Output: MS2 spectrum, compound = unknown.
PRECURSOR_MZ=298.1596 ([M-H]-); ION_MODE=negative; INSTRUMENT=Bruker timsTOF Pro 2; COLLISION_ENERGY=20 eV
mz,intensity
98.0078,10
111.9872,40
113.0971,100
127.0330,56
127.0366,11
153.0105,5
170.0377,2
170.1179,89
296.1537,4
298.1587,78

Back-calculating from [M-H]-, 298.1596 + 1.0073 yields a neutral mass of 299.1669 Da.
My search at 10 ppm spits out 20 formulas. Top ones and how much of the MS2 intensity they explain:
C14H25N3O2S +0.4 ppm, 94%
C11H23F2N3O4 +4.1 ppm, 78%
C16H26ClNO2 +5.6 ppm, 79%
C15H26NO3P +6.2 ppm, 79%
With C14H25N3O2S, the peak at m/z 98.0078 becomes C4H4NS-; with C16H26ClNO2 it stays unassigned.
Most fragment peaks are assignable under C14H25N3O2S, so it is kept (+0.4 ppm, RDBE 4).
Fragment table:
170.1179 C9H16NO2-, loss of C5H8N2S
127.0330 C5H7N2S-, loss of C9H17NO2
113.0971 C7H13O-, loss of C7H11N3OS
98.0078 C4H4NS-, loss of C10H20N2O2
Structural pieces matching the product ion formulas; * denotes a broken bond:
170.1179 *C(=O)NCC(C)(C)C(O)C(C)C
127.0330 *NCc1cnc(C)s1
113.0971 *C(C)(C)C(O)C(C)C
98.0078 *c1cnc(C)s1
Thus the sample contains 3-(3-hydroxy-2,2,4-trimethylpentyl)-1-[(2-methyl-1,3-thiazol-5-yl)methyl]urea (C14H25N3O2S), drawn as Cc1ncc(CNC(=O)NCC(C)(C)C(O)C(C)C)s1.
